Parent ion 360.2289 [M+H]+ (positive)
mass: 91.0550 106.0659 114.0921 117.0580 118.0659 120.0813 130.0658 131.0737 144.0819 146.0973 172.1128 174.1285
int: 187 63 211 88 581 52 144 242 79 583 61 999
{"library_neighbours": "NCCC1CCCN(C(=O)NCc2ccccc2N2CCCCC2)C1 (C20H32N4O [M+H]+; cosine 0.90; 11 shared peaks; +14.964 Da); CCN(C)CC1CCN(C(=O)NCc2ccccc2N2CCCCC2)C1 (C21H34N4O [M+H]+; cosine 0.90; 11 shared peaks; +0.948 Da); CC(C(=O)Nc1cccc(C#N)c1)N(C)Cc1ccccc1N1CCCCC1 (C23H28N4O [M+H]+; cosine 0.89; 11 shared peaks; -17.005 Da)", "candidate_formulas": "C20H29N3O3 (+2.0 ppm), C15H29F4N3O2 (+5.7 ppm), C13H26FN9O2 (+6.3 ppm); 28 CHNOPSFCl formulas within 10 ppm", "formula": "C20H29N3O3", "fragments": "174.1285 C12H16N+, 146.0973 C10H12N+, 118.0659 C8H8N+", "groups": "amide; lactam; alcohol; aniline nitrogen; benzene ring; piperidine", "name": "2-(3-hydroxy-2-oxoazepan-1-yl)-N-{[2-(piperidin-1-yl)phenyl]methyl}acetamide", "smiles": "O=C(CN1CCCCC(O)C1=O)NCc1ccccc1N1CCCCC1", "instrument": "Bruker timsTOF Pro 2", "collision_energy": "60 eV", "ccs": "183.6"}
